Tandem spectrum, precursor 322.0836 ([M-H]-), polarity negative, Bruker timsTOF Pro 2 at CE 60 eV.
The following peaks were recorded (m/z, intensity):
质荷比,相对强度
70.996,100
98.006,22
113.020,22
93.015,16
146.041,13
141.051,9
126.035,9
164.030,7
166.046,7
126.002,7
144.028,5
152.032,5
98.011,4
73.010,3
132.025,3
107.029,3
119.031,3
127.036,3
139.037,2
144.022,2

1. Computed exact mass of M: 323.0904
2. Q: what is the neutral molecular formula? C15H15F2N3OS
3. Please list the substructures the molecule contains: urea; benzene ring; thiazole; aryl fluoride
4. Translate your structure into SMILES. Cc1ncsc1CNC(=O)N1CCc2c(F)cc(F)cc2C1
